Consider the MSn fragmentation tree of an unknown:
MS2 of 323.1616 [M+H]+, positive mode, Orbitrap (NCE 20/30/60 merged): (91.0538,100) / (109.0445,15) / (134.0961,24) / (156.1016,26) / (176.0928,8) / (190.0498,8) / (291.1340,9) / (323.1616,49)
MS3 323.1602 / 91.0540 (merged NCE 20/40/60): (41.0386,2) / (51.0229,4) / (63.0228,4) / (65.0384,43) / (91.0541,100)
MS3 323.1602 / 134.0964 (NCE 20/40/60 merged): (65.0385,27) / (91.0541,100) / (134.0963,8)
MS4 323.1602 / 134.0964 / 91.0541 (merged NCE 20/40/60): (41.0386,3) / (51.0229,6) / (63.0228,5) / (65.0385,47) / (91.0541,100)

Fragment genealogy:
C17H19N6O+, minus C10H12N6O gives C7H7+
C17H19N6O+, minus C8H7N5O gives C9H12N+, minus C2H5N gives C7H7+
{"formula": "C17H18N6O", "smiles": "Cn1ncc2c(N3CCN(Cc4ccccc4)C(=O)C3)ncnc21", "name": "1-benzyl-4-{1-methyl-1H-pyrazolo[3,4-d]pyrimidin-4-yl}piperazin-2-one"}
